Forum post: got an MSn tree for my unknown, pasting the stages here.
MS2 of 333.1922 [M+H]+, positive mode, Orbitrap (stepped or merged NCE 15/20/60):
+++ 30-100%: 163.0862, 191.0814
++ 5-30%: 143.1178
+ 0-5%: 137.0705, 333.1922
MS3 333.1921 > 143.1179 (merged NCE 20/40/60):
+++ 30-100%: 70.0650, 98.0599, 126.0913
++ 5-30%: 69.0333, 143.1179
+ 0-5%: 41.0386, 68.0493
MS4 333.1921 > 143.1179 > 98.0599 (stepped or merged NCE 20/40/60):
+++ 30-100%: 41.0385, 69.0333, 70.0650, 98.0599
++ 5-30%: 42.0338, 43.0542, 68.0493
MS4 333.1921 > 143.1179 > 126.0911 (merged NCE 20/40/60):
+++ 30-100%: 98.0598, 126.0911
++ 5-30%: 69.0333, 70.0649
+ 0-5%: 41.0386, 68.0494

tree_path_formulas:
C17H25N4O3+ -(C10H10N2O2)-> C7H15N2O+ -(C2H7N)-> C5H8NO+
C17H25N4O3+ -(C10H10N2O2)-> C7H15N2O+ -(H3N)-> C7H12NO+
Best-fit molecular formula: C17H24N4O3
Q: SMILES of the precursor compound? CC(C(=O)NCCCN1CCCC1=O)n1nc2c(cc1=O)CCC2
